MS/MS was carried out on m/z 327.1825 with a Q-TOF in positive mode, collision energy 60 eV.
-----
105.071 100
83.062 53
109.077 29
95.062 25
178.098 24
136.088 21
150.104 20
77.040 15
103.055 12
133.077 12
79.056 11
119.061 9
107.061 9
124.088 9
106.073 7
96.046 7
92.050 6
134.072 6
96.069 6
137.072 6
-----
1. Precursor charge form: [M+H]+
2. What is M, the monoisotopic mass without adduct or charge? 326.1743
3. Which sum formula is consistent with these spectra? C18H22N4O2
4. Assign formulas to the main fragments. 109.077 C6H9N2+, 105.071 C8H9+, 83.062 C4H7N2+
5. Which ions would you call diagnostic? 77.040 = phenyl
6. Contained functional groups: amide, lactam, benzene ring, imidazole
7. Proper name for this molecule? N-[(2R,3R)-2-(1-methyl-1H-imidazol-5-yl)-6-oxopiperidin-3-yl]-2-(2-methylphenyl)acetamide
8. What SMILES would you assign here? Cc1ccccc1CC(=O)NC1CCC(=O)NC1c1cncn1C
